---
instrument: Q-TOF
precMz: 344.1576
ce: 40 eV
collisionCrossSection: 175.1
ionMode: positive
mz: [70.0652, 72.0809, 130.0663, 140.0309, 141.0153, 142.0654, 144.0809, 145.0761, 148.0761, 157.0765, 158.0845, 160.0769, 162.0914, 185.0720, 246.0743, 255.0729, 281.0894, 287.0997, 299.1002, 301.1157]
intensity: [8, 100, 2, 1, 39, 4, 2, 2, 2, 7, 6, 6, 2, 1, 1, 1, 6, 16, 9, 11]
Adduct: [M+H]+
Candidate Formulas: C14H25N5OS2 (+0.8 ppm), C11H26N3O7P (-1.5 ppm), C19H19F2N3O (+2.1 ppm), C14H25F3NO3P (-6.1 ppm), C13H24ClF2N3O3 (+8.4 ppm); 49 CHNOPSFCl formulas within 10 ppm
Formula: C19H19F2N3O
Precursor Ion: C19H20F2N3O+
Fragments: 287.0997 C16H13F2N2O+, 141.0153 C7H3F2O+, 72.0809 C4H10N+
Groups: amide, tertiary amine, benzene ring, indole, aryl fluoride
Smiles: CN(C)CCn1ccc2ccc(NC(=O)c3c(F)cccc3F)cc21
